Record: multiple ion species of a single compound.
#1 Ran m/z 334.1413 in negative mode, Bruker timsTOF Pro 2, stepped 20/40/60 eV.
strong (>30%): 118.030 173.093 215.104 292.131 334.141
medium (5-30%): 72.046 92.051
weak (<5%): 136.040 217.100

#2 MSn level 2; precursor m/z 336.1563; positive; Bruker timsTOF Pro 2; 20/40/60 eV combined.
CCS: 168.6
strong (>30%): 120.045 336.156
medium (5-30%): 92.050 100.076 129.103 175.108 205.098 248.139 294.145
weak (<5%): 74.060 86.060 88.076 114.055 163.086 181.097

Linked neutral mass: 335.1486 from 334.1413 as [M-H]-; 335.1490 from 336.1563 as [M+H]+
Q: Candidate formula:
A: C16H21N3O5
Q: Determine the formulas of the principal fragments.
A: from the [M+H]+ precursor, 294.145 C14H20N3O4+; 248.139 C13H18N3O2+; 175.108 C7H15N2O3+; 120.045 C7H6NO+; 92.050 C6H6N+
Q: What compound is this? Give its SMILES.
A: n1cccc(CC(=O)N2CCOC(CN(CC(=O)O)C(C)=O)C2)c1
